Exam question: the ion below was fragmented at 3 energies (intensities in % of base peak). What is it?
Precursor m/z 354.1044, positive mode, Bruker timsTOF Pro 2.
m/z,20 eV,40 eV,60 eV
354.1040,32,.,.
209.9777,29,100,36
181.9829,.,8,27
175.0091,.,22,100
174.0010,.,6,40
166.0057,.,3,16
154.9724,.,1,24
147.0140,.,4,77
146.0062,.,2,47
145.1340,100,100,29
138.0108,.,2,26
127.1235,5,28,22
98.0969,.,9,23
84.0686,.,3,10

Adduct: [M+H]+
Fragments: 209.9777 C9H5ClNOS+, 181.9829 C8H5ClNS+, 174.0010 C9H4NOS+, 147.0140 C8H5NS+, 146.0062 C8H4NS+, 145.1340 C7H17N2O+, 127.1235 C7H15N2+, 98.0969 C6H12N+
Formula: C16H20ClN3O2S
Name: (2S)-1-{4-[4-(5-chlorothiophen-2-yl)-1H-pyrrole-3-carbonyl]piperazin-1-yl}propan-2-ol
Smiles: CC(O)CN1CCN(C(=O)c2c[nH]cc2-c2ccc(Cl)s2)CC1
